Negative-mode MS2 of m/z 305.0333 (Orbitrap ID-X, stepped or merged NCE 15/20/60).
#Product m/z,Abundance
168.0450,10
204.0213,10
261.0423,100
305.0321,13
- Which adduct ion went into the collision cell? [M-H]-
- Formulas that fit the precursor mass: C14H11ClN2O4 (-0.5 ppm), C11H14O8S (-1.2 ppm), C9H12Cl2N6O2 (+2.3 ppm), C8H12ClN6O3P (+2.9 ppm); 36 CHNOPSFCl formulas within 5 ppm
- Proposed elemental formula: C14H11ClN2O4
- Compound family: Amino acids, peptides, and analogues
- Which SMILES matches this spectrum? O=C(O)CNC(=O)c1ncc(-c2cccc(Cl)c2)cc1O
- State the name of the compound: Vadadustat
